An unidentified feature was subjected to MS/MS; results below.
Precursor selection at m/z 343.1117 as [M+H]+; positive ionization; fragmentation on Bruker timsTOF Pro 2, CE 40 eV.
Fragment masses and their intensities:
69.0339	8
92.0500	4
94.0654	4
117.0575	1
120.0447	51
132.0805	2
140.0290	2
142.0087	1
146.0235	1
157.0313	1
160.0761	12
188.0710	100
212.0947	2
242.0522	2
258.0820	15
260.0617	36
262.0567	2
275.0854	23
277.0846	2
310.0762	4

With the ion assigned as [M+H]+, the free molecule has mass 343.1117 - 1.0073 = 342.1044.
Even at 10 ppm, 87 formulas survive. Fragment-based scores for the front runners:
C11H18N8OS2 -0.2 ppm, 100%
C9H20FN6O3PS +1.5 ppm, 99%
C15H19FN2O4S -1.6 ppm, 100%
C18H18N2O3S +1.8 ppm, 100%
C13H19ClN6OS +4.3 ppm, 99%
Explained-intensity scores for C18H18N2O3S and C11H18N8OS2 are indistinguishable; the molecular formula is C18H18N2O3S (+1.8 ppm, RDBE 11).
Interpretation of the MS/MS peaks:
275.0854 C14H15N2O2S+, loss of C4H4O
260.0617 C13H12N2O2S+, loss of C5H7O
258.0820 C14H14N2OS+, loss of C4H5O2
188.0710 C11H10NO2+, loss of C7H9NOS
160.0761 C10H10NO+, loss of C8H9NO2S
120.0447 C7H6NO+, loss of C11H13NO2S
69.0339 C4H5O+, loss of C14H14N2O2S
Cleaved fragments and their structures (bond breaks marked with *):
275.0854 *Nc1cccc(C(=O)Nc2ccc(S(C)=O)cc2)c1
260.0617 *Nc1cccc(C(=O)Nc2ccc(S(*)=O)cc2)c1
188.0710 *C(=O)c1cccc(NC(=O)C2CC2)c1
160.0761 *c1cccc(NC(=O)C2CC2)c1
Correct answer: CS(=O)c1ccc(NC(=O)c2cccc(NC(=O)C3CC3)c2)cc1 with formula C18H18N2O3S
